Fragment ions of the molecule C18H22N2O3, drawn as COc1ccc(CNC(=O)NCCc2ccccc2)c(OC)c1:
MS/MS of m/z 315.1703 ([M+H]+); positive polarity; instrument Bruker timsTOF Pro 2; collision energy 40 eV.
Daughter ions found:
strong (>30%): 151.076 [C9H11O2+] 121.065 [C8H9O+]
medium (5-30%): 91.055 [C7H7+]
weak (<5%): 77.039 [C6H5+]
